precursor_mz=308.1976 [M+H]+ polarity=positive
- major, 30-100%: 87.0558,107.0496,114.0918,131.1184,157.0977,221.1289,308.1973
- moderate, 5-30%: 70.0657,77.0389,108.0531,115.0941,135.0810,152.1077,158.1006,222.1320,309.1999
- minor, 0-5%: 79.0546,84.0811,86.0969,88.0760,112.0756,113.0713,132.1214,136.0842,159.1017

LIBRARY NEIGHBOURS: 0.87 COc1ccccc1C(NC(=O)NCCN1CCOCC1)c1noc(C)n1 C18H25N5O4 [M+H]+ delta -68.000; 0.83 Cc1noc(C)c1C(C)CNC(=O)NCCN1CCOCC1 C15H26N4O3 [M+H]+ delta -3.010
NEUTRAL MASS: 307.1896
FORMULA: C16H25N3O3
SMILES: CC(Cc1ccc(O)cc1)NC(=O)NCCN1CCOCC1
NAME: 3-[1-(4-hydroxyphenyl)propan-2-yl]-1-[2-(morpholin-4-yl)ethyl]urea
INSTRUMENT: Bruker timsTOF Pro 2
COLLISION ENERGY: 20/40/60 eV combined
CCS: 169.4
